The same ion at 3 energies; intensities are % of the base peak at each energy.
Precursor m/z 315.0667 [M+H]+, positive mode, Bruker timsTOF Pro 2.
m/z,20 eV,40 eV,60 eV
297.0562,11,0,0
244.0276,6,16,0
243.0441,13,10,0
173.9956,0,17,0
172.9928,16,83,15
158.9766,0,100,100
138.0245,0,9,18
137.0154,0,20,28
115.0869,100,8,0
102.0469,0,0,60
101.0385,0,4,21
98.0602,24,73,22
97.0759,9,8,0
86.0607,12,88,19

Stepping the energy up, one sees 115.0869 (C5H11N2O+) lose its lead to 158.9766 (C7H5Cl2+).
Major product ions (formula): 297.0562 C14H15Cl2N2O+; 244.0276 C11H12Cl2NO+; 243.0441 C11H13Cl2N2+; 172.9928 C8H7Cl2+; 158.9766 C7H5Cl2+; 138.0245 C8H7Cl+; 137.0154 C8H6Cl+; 115.0869 C5H11N2O+
Molecular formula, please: C14H16Cl2N2O2
Annotated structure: O=C1CCN(C(=O)CCc2ccc(Cl)cc2Cl)CCN1
What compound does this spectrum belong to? 1-[3-(2,4-dichlorophenyl)propanoyl]-1,4-diazepan-5-one
